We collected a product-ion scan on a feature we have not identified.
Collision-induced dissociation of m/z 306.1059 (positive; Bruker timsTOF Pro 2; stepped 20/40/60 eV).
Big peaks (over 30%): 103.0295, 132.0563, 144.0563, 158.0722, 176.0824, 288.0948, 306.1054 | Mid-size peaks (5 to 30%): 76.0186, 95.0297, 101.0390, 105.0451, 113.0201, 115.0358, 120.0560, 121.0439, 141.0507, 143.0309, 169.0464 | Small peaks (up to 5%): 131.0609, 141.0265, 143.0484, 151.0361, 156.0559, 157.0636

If [M+H]+ is correct, the neutral compound is 306.1059 - 1.0073 = 305.0986 Da.
Accurate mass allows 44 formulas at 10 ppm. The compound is C15H13F2N3O2 (+3.4 ppm, 10 rings plus double bonds).
So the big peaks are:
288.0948 C15H12F2N3O+, loss of water (H2O)
176.0824 C9H10N3O+, loss of C6H4F2O
169.0464 C9H7F2O+, loss of C6H7N3O
143.0309 C7H5F2O+, loss of C8H9N3O
141.0507 C8H7F2+, loss of C7H7N3O2
115.0358 C6H5F2+, loss of C9H9N3O2
113.0201 C6H3F2+, loss of C9H11N3O2
105.0451 C6H5N2+, loss of C9H9F2NO2
103.0295 C6H3N2+, loss of C9H11F2NO2
Fragments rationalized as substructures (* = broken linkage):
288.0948 *C(CNc1ccc(C#N)cn1)COc1ccc(F)c(F)c1
176.0824 *CC(O)CNc1ccc(C#N)cn1
169.0464 *CC(*)COc1ccc(F)c(F)c1
143.0309 *COc1ccc(F)c(F)c1
Identified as N#Cc1ccc(NCC(O)COc2ccc(F)c(F)c2)nc1 (molecular formula C15H13F2N3O2).
